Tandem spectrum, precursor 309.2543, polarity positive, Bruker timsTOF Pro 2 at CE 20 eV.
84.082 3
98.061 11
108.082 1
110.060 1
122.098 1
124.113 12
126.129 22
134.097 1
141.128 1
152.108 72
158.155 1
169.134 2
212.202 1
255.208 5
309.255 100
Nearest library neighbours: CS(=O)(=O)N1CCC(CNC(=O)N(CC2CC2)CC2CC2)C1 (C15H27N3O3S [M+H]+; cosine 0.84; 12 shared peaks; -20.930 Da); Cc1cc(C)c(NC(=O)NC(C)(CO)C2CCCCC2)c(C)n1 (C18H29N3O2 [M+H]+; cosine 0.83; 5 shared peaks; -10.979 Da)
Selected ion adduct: [M+H]+
Neutral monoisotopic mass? 308.2464
MolecularFormula: C18H32N2O2
Assign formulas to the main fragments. 152.108 C9H14NO+, 126.129 C8H16N+, 124.113 C8H14N+
Can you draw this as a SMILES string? C1CCC1N(CC1CC1)C(=O)NCC(C)(C)C1CCOCC1
Which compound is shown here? 3-cyclobutyl-3-(cyclopropylmethyl)-1-[2-methyl-2-(oxan-4-yl)propyl]urea
